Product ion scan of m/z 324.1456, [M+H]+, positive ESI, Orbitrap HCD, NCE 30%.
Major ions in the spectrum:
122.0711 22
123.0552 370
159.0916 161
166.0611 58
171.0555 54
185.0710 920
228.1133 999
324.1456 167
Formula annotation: C17H17N5O2
Assign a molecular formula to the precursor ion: C17H18N5O2+
In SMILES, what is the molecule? Cn1nc(-c2ccccc2)cc1C(=O)NCCn1ncccc1=O
